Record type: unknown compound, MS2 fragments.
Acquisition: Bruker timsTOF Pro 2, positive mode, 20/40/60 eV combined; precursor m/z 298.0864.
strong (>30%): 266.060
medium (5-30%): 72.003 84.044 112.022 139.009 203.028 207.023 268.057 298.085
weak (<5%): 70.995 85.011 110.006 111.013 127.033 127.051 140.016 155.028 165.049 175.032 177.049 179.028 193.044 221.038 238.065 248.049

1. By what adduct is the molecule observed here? [M+H]+
2. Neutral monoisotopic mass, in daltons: 297.0783
3. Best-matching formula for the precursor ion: C12H16N3O4S+
4. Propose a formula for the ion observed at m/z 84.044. C4H6NO+
5. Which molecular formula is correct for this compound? C12H15N3O4S
6. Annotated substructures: amide; imide; methoxy; thiazole
7. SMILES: COCc1nc(C)c(C(=O)NC2CCC(=O)NC2=O)s1
